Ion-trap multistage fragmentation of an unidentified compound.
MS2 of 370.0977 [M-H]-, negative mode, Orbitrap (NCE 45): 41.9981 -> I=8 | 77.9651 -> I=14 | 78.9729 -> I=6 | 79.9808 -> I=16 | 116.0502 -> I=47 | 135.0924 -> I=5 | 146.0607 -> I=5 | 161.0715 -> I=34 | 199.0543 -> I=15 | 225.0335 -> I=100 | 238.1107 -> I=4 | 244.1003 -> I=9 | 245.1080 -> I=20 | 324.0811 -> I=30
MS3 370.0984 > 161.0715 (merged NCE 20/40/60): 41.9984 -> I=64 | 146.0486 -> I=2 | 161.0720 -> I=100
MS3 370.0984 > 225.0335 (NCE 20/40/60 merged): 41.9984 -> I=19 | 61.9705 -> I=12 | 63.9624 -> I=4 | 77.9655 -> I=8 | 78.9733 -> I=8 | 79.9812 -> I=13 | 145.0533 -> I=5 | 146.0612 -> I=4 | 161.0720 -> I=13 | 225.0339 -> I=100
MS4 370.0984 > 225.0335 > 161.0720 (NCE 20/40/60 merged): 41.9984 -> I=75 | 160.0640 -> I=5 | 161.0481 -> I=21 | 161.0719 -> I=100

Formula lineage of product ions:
C17H16N5O3S- -(C8H7N3)-> C9H9N2O3S-
formula	C17H17N5O3S
smiles	C(=O)(Nc1cc(S(N)(=O)=O)cc(C)c1C)c1cccc(-n2ccnn2)c1
